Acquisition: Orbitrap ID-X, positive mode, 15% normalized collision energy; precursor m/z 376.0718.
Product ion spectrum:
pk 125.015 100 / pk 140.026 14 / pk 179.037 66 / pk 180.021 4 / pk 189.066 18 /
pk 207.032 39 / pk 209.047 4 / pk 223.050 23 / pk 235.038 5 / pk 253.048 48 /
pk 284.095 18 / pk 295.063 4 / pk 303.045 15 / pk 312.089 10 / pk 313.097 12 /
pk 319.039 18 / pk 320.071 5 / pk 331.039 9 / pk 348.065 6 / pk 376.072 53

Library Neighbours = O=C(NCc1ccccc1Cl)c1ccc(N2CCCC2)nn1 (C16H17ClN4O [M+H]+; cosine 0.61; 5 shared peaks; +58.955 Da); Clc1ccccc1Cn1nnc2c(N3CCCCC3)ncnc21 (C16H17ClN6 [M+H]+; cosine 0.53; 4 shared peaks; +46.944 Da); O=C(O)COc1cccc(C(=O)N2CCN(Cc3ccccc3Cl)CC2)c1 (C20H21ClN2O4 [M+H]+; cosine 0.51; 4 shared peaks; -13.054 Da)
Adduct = [M+H]+
Neutral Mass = 375.0654
Formula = C17H15Cl2N5O
Fragments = 235.038 C10H8ClN4O+, 140.026 C7H7ClN+, 125.015 C7H6Cl+
Groups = amide, benzene ring, aryl chloride
Smiles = Cc1ccc(NC(=O)c2nnn(Cc3ccccc3Cl)c2N)c(Cl)c1
